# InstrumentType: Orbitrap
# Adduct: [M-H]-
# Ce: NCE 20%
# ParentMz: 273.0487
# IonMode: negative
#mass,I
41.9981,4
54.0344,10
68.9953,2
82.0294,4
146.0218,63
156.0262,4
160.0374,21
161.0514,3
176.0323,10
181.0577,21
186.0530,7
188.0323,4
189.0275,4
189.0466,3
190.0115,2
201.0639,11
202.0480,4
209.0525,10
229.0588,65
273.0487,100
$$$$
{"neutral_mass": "274.0565", "precursor_ion": "C11H8F3N2O3-", "diagnostic_ions": "41.9981 = cyanate", "formula": "C11H9F3N2O3", "smiles": "O=C(NC1(C(=O)O)CC1)c1ccc(C(F)(F)F)cn1"}
